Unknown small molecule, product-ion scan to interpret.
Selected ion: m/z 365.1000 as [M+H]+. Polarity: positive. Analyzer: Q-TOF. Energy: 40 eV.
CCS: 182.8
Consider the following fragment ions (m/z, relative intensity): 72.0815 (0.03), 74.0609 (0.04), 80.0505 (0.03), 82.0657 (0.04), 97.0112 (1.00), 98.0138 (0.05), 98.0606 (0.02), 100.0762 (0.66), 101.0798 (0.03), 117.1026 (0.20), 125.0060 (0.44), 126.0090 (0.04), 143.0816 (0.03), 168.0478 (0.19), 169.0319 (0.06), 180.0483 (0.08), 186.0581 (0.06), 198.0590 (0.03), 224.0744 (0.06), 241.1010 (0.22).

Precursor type [M+H]+; M(neutral) = 365.1000 - 1.0073 = 364.0927 Da.
Formula: C17H20N2O3S2, +3.3 ppm, RDBE 9 (one of 136 candidates at 10 ppm).
Interpreting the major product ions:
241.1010 C11H17N2O2S+, loss of C6H4OS
180.0483 C9H10NOS+, loss of C8H11NO2S
168.0478 C8H10NOS+, loss of C9H11NO2S
125.0060 C6H5OS+, loss of C11H16N2O2S
117.1026 C5H13N2O+, loss of C12H8O2S2
100.0762 C5H10NO+, loss of C12H11NO2S2; methylene-morpholinium
97.0112 C5H5S+, loss of C12H16N2O3S
Substructure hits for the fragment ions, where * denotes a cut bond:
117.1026 *NCC1CN(*)CCO1
100.0762 *CC1CN(*)CCO1
Our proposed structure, O=C(Cc1cccs1)NCC1CN(C(=O)Cc2cccs2)CCO1, matches the formula C17H20N2O3S2.
